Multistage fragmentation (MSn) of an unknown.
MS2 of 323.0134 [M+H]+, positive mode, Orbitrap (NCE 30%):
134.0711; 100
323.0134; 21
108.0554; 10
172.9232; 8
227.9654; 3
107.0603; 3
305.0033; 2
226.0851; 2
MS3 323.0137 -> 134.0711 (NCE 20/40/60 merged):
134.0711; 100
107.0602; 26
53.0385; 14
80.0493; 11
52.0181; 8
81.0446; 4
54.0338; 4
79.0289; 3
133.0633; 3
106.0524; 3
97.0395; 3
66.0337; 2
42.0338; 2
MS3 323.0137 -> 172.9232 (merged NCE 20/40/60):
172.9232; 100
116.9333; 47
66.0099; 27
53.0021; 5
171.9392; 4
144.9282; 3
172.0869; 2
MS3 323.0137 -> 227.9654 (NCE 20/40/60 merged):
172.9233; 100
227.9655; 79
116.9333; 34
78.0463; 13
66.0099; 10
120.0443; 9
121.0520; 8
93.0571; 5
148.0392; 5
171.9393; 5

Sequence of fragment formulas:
C12H12BrN4O2+ -(C5H4BrNO2)-> C7H8N3+
C12H12BrN4O2+ -(C7H10N4)-> C5H2BrO2+
C12H12BrN4O2+ -(C4H5N3)-> C8H7BrNO2+
What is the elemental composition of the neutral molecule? C12H11BrN4O2
Can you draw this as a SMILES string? O=C(NC1CN(c2cnccn2)C1)c1ccc(Br)o1
